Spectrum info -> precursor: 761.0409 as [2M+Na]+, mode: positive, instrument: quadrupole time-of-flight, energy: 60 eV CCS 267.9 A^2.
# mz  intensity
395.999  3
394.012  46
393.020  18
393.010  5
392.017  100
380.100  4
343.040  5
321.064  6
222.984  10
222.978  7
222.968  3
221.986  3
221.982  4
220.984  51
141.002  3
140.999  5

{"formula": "C16H16ClNO3S2", "smiles": "CN(C(=O)c1ccc(-c2ccc(Cl)cc2)s1)C1CCS(=O)(=O)C1"}
